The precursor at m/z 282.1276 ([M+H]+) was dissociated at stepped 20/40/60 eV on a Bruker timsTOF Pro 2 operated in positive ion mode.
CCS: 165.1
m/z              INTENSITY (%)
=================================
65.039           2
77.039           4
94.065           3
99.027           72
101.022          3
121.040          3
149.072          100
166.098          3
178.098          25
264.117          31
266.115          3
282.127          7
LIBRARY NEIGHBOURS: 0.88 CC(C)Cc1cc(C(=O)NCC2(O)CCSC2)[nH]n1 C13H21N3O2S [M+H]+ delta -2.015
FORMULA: C13H19N3O2S
GROUPS: amide, alcohol, thioether, pyrazole
SMILES: O=C(NCC1(O)CCSC1)c1[nH]nc2c1CCCC2
